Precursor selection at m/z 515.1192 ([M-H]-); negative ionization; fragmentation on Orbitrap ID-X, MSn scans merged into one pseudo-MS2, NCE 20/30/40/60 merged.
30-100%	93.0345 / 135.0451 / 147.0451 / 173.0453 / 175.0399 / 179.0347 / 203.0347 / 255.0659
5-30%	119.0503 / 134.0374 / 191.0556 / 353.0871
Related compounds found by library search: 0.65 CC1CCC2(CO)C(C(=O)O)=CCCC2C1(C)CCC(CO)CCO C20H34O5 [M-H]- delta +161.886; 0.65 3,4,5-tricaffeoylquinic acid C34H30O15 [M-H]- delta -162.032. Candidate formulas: C25H24O12 (-0.6 ppm), C22H36Cl2FO2PS2 (+1.8 ppm), C14H35Cl2N6O4PS2 (-2.2 ppm), C25H20F4N4O2S (+4.2 ppm); 285 CHNOPSFCl formulas within 5 ppm. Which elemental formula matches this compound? C25H24O12. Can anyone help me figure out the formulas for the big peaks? 203.0347 C11H7O4-; 173.0453 C7H9O5-; 135.0451 C8H7O2-. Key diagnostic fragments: 191.0556 = quinate; 179.0347 = caffeate. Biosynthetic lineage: Shikimates and Phenylpropanoids > Phenylpropanoids (C6-C3). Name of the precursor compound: 1,4-Dicaffeoylquinic acid. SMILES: O=C(C=Cc1ccc(O)c(O)c1)OC1C(O)CC(OC(=O)C=Cc2ccc(O)c(O)c2)(C(=O)O)CC1O.
